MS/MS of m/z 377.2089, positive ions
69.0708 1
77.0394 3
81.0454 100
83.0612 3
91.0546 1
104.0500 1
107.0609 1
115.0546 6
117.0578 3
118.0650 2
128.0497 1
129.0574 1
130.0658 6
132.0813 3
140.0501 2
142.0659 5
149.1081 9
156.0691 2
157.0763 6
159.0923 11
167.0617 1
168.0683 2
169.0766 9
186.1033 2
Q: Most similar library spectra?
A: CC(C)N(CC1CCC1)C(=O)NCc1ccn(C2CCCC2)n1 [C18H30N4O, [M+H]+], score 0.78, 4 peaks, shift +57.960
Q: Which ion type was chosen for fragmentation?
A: [M+H]+
Q: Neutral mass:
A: 376.2012
Q: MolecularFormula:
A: C21H24N6O
Q: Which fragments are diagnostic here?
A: 77.0394 = phenyl
Q: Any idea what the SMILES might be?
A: O=C(NCc1ccn(C2CCCC2)n1)N1Cc2cnn(-c3ccccc3)c2C1
Q: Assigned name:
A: N-[(1-cyclopentyl-1H-pyrazol-3-yl)methyl]-1-phenyl-1H,4H,5H,6H-pyrrolo[3,4-c]pyrazole-5-carboxamide
Q: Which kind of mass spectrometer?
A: Bruker timsTOF Pro 2
Q: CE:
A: 60 eV
Q: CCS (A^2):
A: 199.4
